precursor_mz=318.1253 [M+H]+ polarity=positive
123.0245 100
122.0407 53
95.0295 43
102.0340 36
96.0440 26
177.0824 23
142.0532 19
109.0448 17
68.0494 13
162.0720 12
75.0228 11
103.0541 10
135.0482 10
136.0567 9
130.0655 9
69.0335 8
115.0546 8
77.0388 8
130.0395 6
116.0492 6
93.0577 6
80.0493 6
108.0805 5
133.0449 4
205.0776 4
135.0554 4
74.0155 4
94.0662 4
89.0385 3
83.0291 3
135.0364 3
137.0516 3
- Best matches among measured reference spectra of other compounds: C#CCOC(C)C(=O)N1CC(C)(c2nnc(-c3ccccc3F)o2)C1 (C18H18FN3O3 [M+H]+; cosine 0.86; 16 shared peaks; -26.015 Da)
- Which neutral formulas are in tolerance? C8H18ClF2N7O2 (+0.5 ppm), C16H16FN3O3 (+1.4 ppm), C14H18F3N3S (+2.1 ppm); 51 CHNOPSFCl formulas within 10 ppm
- Formula: C16H16FN3O3
- Formula, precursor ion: C16H17FN3O3+
- What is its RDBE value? 10
- Which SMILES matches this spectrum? C=CC(O)C(=O)N1CC(C)(c2nnc(-c3ccccc3F)o2)C1
- MS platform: Bruker timsTOF Pro 2
- Energy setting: 60 eV
- CCS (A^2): 176.6
